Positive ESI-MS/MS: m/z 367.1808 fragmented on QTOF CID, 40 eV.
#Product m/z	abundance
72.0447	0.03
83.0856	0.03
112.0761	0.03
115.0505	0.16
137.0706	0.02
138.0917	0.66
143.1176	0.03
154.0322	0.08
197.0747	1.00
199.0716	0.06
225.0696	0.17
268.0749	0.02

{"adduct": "[M+H]+", "neutral_mass": "366.1726", "precursor_ion": "C17H27N4O3S+", "fragments": "225.0696 C10H13N2O2S+; 197.0747 C9H13N2OS+; 154.0322 C7H8NOS+; 115.0505 C4H7N2O2+; 112.0761 C6H10NO+; 83.0856 C6H11+", "formula": "C17H26N4O3S", "rdbe": "7", "groups": "amide, phenol, urea, thioether, pyrimidine", "smiles": "CCCc1cc(O)nc(SC(C)C(=O)NC(=O)NC2CCCCC2)n1"}
